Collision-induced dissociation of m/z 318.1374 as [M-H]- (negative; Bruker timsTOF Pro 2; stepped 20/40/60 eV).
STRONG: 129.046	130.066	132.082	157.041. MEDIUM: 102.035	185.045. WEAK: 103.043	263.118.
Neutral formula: C18H17N5O
Functional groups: amide, benzene ring
Propose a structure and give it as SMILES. Cc1cccc2c1N(C(=O)Cc1ccc(-n3cnnn3)cc1)CC2
